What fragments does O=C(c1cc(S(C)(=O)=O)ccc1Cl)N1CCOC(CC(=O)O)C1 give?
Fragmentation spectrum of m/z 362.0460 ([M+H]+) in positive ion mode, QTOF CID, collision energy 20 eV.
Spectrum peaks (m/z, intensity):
[110.060,4%] = C6H8NO+;
[128.072,4%] = C6H10NO2+;
[216.972,41%] = C8H6ClO3S+;
[302.025,100%] = C12H13ClNO4S+;
[344.035,20%] = C14H15ClNO5S+;
[362.046,16%] = C14H17ClNO6S+
